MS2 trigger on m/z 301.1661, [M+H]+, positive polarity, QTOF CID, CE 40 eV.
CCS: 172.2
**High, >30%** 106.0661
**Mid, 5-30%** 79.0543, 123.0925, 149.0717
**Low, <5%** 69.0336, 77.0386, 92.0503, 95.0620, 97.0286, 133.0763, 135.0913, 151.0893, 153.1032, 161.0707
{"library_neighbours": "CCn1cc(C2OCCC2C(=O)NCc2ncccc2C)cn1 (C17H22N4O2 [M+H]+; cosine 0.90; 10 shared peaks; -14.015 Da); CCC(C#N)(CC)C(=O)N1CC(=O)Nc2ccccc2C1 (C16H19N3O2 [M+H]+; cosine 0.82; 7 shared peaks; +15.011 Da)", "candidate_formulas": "C16H20N4O2 (+0.7 ppm), C11H23F3N4S (-2.4 ppm), C11H20F4N4O (+5.0 ppm), C15H25ClN2O2 (-5.4 ppm), C11H26FN2O4P (-8.7 ppm); 27 CHNOPSFCl formulas within 10 ppm", "formula": "C16H20N4O2", "fragments": "149.0717 C8H9N2O+; 133.0763 C8H9N2+; 123.0925 C7H11N2+; 106.0661 C7H8N+; 95.0620 C5H7N2+", "smiles": "Cc1cccnc1CNC(=O)C1CCOC1c1cnn(C)c1"}
